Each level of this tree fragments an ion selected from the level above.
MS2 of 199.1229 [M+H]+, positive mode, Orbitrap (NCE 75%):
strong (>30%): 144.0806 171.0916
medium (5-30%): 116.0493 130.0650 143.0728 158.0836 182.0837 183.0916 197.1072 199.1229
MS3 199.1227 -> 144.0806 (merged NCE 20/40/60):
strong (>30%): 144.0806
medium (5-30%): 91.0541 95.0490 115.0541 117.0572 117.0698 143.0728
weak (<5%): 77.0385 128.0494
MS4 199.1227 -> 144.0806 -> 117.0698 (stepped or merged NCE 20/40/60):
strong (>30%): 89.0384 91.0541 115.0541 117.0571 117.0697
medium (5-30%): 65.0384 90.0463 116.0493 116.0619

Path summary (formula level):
C13H15N2+ -(C3H5N)-> C10H10N+ -(CHN)-> C9H9+
1. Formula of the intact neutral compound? C13H14N2
2. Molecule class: Organoheterocyclic compounds > Quinolines and derivatives > Benzoquinolines
3. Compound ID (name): Tacrine
4. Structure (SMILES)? Nc1c2c(nc3ccccc13)CCCC2
